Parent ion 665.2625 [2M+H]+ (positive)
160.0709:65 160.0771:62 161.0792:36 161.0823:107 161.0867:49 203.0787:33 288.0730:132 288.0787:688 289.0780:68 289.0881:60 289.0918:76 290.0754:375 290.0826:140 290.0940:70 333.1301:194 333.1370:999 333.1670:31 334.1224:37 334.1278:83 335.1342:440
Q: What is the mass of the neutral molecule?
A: 332.1292
Q: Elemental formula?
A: C18H21ClN2O2
Q: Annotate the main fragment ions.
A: 333.1370 C18H22ClN2O2+; 290.0940 C16H17ClNO2+; 288.0787 C16H15ClNO2+; 160.0771 C10H10NO+
Q: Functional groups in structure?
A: amide, tertiary amine, benzene ring, aryl chloride
Q: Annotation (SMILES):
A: N(Cc1ccc(CN(C)C)cc1)C(=O)COc1ccccc1Cl
Q: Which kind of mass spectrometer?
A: Bruker timsTOF Pro 2
Q: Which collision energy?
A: 40 eV
Q: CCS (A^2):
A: 253.3
